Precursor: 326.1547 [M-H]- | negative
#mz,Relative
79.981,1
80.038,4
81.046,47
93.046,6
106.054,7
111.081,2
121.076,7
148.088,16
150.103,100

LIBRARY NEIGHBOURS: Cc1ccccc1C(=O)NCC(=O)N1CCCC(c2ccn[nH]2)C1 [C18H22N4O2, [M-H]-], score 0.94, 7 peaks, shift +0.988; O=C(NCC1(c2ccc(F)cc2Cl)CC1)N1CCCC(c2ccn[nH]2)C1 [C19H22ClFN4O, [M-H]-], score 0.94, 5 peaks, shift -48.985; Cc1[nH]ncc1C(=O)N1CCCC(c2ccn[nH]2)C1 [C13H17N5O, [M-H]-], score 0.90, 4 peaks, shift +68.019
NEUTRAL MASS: 327.1617
FORMULA: C15H25N3O3S
PRECURSOR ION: C15H24N3O3S-
FRAGMENTS: 150.103 C8H12N3-; 148.088 C8H10N3-; 121.076 C7H9N2-; 106.054 C6H6N2-; 81.046 C4H5N2-
SMILES: O1CCC(C)(C)C1CS(=O)(=O)N1CCCC(c2ccn[nH]2)C1
INSTRUMENT: Bruker timsTOF Pro 2
COLLISION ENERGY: 60 eV
CCS: 172.6
